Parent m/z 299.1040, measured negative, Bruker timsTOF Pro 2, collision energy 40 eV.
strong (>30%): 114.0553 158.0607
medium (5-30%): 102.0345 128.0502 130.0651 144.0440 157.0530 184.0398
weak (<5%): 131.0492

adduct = [M-H]-
fragments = 184.0398 C11H6NO2-, 158.0607 C10H8NO-, 128.0502 C9H6N-, 114.0553 C5H8NO2-, 102.0345 C7H4N-
formula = C16H16N2O4
smiles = O=C(O)C1CCN(C(=O)Cn2ccc(=O)c3ccccc32)C1
